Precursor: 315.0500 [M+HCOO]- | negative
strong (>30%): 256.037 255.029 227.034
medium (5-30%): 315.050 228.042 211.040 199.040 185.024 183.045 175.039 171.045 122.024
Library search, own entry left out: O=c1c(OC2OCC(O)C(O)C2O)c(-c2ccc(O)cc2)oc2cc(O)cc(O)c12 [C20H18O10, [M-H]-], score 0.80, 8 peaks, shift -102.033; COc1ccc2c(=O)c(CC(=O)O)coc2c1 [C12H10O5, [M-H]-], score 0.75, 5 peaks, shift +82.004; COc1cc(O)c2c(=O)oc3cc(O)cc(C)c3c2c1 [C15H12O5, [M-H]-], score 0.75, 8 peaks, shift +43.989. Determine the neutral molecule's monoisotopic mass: 270.0528. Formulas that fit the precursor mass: C7H14N2O7S (-1.4 ppm), C9H19O3PS2 (+1.8 ppm), C15H10O5 (-3.8 ppm), C9H15ClO7 (+4.3 ppm); 19 CHNOPSFCl formulas within 5 ppm. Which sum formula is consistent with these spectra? C15H10O5. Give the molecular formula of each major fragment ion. 256.037 C14H8O5-; 255.029 C14H7O5-; 228.042 C13H8O4-; 227.034 C13H7O4-; 211.040 C13H7O3-; 199.040 C12H7O3-; 183.045 C12H7O2-. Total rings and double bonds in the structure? 11. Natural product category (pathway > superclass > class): Polyketides; Polycyclic aromatic polyketides; Anthraquinones and anthrones. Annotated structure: c1(C)cc(O)c2c(c1)C(=O)c1cc(O)cc(O)c1C2=O. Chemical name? emodin. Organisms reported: Senna alata, Cassia javanica, among others. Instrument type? Orbitrap ID-X. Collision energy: NCE 20/30/60 merged.
